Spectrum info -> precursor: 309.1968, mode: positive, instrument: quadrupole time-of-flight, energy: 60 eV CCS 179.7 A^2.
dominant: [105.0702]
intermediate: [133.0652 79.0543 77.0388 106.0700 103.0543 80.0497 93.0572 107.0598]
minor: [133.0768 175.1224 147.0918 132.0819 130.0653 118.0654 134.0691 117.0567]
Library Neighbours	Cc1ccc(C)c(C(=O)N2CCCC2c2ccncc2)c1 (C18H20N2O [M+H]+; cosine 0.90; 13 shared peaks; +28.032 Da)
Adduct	[M+H]+
Candidate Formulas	C20H24N2O (+2.1 ppm), C10H22F2N8O (+3.4 ppm), C15H30FO3P (-6.9 ppm); 17 CHNOPSFCl formulas within 10 ppm
Formula	C20H24N2O
Diagnostic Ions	77.0388 = phenyl
Smiles	C1CCCCC(c2ccncc2)N1C(=O)c1cccc(C)c1C
